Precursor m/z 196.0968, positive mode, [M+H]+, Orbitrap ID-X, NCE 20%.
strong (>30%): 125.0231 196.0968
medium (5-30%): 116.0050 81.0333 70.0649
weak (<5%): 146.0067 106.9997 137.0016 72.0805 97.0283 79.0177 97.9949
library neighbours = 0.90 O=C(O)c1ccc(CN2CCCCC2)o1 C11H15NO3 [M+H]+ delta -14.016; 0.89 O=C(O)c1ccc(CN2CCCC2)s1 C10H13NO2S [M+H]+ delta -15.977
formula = C10H13NO3
neutral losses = C4H9N (pyrrolidine) to 125.0231
diagnostic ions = 70.0649 = pyrrolinium (proline/pyrrolidine immonium)
smiles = O=C(O)c1ccc(CN2CCCC2)o1
